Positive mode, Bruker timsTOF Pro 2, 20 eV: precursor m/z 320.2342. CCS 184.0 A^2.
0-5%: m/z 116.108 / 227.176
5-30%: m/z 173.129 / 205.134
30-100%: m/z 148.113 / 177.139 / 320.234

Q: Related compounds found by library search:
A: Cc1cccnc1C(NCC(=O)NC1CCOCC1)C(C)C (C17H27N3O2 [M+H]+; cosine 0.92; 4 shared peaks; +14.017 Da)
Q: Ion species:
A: [M+H]+
Q: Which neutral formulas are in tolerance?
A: C16H34NO3P (-2.2 ppm), C18H29N3O2 (+3.0 ppm), C11H26FN9O (+7.8 ppm), C23H29N (-9.6 ppm); 10 CHNOPSFCl formulas within 10 ppm
Q: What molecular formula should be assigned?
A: C18H29N3O2
Q: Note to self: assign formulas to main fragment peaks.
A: 205.134 C12H17N2O+; 177.139 C11H17N2+; 173.129 C8H17N2O2+; 148.113 C10H14N+
Q: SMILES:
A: Cc1cccnc1C(NCC(=O)N1CC(C)OC(C)C1)C(C)C
